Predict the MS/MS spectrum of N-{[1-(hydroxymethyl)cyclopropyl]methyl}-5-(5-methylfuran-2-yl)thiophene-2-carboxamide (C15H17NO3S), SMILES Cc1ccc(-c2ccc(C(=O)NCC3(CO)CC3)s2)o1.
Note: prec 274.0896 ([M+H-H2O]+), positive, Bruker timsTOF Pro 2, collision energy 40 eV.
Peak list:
strong (>30%): 119.0494 163.0216 [C9H7OS+] 191.0164 [C10H7O2S+]
medium (5-30%): 91.0544 135.0264 [C8H7S+] 165.0186 193.0139
weak (<5%): 134.0183 [C8H6S+]
